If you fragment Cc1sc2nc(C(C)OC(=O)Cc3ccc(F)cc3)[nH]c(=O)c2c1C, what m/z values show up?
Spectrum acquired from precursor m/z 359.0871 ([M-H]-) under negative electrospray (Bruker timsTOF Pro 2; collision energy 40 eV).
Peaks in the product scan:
136.0223 2
179.0286 100
205.0449 14
223.0551 44
Ion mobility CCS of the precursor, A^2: 185.4
